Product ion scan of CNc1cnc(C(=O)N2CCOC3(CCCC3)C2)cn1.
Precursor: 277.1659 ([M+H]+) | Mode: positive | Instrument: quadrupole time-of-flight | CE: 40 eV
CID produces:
66.022 (3.5) 79.055 (3.0)(C6H7+) 81.045 (100.0)(C4H5N2+) 108.056 (55.7)(C5H6N3+) 124.113 (2.3)(C8H14N+) 126.067 (3.3) 135.067 (2.2)(C6H7N4+) 136.051 (65.2)(C6H6N3O+) 179.093 (2.0)(C8H11N4O+).
Collision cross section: 164.5
